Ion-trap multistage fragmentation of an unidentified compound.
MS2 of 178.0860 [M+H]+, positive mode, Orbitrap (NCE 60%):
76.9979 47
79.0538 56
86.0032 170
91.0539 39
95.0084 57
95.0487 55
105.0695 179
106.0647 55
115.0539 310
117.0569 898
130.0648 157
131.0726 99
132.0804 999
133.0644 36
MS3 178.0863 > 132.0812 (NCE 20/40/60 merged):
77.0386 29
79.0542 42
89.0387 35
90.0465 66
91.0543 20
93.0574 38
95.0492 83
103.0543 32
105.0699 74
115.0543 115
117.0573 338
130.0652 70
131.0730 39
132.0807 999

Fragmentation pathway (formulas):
C10H12NO2+ -(CH2O2)-> C9H10N+
1. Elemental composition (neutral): C10H11NO2
2. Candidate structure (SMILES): O=C(O)C1CCNc2ccccc21
